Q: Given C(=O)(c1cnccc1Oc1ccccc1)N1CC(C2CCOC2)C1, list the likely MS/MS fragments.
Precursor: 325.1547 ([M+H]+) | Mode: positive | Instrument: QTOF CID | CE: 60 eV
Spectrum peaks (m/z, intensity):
77.039/25 C6H5+
78.034/10 C5H4N+
79.042/18 C5H5N+
79.055/11 C6H7+
103.054/12
115.055/50
121.040/18 C6H5N2O+
122.024/28 C6H4NO2+
127.055/22
151.051/26 C7H7N2O2+
154.066/13 C11H8N+
170.060/100 C11H8NO+
171.045/10
198.055/69 C12H8NO2+
CCS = 181.8
